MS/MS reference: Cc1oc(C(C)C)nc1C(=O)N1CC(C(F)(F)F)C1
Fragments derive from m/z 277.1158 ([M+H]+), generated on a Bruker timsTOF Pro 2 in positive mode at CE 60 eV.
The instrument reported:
mz:67.042 ab:3 / mz:68.013 ab:100 / mz:69.034 ab:5 / mz:80.050 ab:8 / mz:81.057 ab:8 / mz:82.065 ab:48 / mz:85.029 ab:6 / mz:96.044 ab:2 / mz:96.080 ab:10 / mz:110.024 ab:54 / mz:110.061 ab:46 / mz:124.076 ab:14 / mz:152.070 ab:6
Collision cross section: 159.2
